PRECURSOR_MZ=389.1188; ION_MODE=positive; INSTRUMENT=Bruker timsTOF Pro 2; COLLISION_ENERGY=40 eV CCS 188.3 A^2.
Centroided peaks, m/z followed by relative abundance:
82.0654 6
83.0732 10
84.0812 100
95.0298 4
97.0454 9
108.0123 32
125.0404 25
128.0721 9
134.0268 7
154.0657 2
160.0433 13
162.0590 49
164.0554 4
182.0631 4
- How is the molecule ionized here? [M+H]+
- Give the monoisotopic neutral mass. 388.1104
- Formula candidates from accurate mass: C18H23Cl2FN2O2 (-1.4 ppm), C16H21FN2O6S (+2.8 ppm), C15H24Cl2F2N2O3 (-4.3 ppm), C15H24F3O4PS (+7.8 ppm), C12H24N2O10S (-9.4 ppm); 158 CHNOPSFCl formulas within 10 ppm
- Molecular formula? C16H21FN2O6S
- Loss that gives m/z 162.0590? C10H10FNO4
- Signature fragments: 84.0812 = tetrahydropyridinium (piperidine type)
- Write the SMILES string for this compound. CS(=O)(=O)N1CCC(N(CC(=O)O)C(=O)COc2ccccc2F)CC1
